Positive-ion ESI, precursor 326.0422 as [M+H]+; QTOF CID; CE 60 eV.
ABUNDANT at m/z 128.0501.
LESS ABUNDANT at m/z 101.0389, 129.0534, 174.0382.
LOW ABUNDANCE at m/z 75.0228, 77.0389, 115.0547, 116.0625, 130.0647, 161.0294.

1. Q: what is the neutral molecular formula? C16H11N3OS2
2. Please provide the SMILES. c1csc(-c2noc(CSc3ccc4ccccc4n3)n2)c1
